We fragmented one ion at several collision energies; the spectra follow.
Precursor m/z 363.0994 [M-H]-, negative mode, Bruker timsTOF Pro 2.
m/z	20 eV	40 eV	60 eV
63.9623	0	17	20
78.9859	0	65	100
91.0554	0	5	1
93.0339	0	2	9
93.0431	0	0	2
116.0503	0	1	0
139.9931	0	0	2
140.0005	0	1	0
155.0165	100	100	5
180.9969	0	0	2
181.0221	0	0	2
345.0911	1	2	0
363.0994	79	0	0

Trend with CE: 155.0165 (C7H7O2S-) dominant early, 78.9859 (CH3O2S-) dominant late.
1. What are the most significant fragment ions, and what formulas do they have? 155.0165 C7H7O2S-, 78.9859 CH3O2S-, 63.9623 O2S-
2. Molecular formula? C15H19F3N2O3S
3. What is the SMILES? CS(=O)(=O)c1ccccc1C(=O)NC1CCN(CC(F)(F)F)CC1
